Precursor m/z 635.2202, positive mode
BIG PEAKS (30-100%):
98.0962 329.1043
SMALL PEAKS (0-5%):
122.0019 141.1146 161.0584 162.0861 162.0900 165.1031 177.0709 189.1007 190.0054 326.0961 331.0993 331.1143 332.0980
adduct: [2M+Na]+
formula: C14H18N4O2S
smiles: CC(=O)NC1(c2noc(-c3scnc3C)n2)CCCCC1
instrument: Bruker timsTOF Pro 2
collision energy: 60 eV
ccs: 245.6
